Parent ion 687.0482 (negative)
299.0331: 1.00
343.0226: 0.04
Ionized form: [2M-H]-
If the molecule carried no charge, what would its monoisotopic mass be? 344.0289
From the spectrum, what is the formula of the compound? C16H12N2O3S2
Looking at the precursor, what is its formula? C32H23N4O6S4-
Instrument: Bruker timsTOF Pro 2
CE: 40 eV
Collision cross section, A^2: 242.7
